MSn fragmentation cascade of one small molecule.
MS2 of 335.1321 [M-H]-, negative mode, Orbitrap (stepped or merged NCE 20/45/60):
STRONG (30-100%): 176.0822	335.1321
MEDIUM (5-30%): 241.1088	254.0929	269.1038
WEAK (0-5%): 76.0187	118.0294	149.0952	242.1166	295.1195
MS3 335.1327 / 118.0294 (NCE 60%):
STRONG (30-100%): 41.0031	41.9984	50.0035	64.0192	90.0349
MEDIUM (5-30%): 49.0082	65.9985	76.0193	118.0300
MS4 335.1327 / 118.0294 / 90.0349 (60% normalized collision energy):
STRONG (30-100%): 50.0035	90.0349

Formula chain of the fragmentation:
C16H17F2N4O2-, minus C9H13F2N3O gives C7H4NO-, minus CO gives C6H4N-
{"formula": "C16H18F2N4O2", "smiles": "O=C(Nc1cc(C2CCCC2)[nH]n1)c1ccc(OCC(F)F)nc1"}
